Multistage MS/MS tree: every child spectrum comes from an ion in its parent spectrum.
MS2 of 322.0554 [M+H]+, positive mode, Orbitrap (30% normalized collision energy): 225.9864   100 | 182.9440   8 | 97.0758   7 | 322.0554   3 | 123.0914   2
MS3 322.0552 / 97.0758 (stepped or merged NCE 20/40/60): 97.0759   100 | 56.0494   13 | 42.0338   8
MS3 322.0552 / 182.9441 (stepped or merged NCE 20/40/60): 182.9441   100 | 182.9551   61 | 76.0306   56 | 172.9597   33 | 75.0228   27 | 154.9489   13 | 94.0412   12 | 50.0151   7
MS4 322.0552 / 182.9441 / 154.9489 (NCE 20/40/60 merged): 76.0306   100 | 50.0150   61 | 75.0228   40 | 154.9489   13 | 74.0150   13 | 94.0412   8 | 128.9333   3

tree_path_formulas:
C14H17BrN3O+, minus C9H8BrNO gives C5H9N2+
C14H17BrN3O+, minus C7H13N3 gives C7H4BrO+, minus CO gives C6H4Br+
1. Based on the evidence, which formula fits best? C14H16BrN3O
2. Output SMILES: Cc1cc(C)n(CCNC(=O)c2cccc(Br)c2)n1
3. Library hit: 3-bromo-N-[2-(3,5-dimethyl-1H-pyrazol-1-yl)ethyl]benzamide
